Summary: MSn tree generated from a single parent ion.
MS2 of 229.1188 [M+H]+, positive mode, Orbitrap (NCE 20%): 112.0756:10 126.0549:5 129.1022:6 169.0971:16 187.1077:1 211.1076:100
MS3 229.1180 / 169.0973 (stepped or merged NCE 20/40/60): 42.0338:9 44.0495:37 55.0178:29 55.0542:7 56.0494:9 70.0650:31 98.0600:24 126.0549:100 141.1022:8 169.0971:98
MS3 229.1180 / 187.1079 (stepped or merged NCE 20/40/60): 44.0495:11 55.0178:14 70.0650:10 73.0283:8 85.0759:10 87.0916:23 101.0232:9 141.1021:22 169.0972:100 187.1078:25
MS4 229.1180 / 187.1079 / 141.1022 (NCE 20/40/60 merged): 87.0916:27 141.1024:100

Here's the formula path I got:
C10H17N2O4+, minus C2H4O2 gives C8H13N2O2+
C10H17N2O4+, minus C2H2O gives C8H15N2O3+, minus CH2O2 gives C7H13N2O+
Chemical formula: C10H16N2O4
Can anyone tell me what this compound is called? 4-(4-acetylpiperazin-1-yl)-4-oxobutanoic acid
Structure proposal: CC(=O)N1CCN(C(=O)CCC(=O)O)CC1
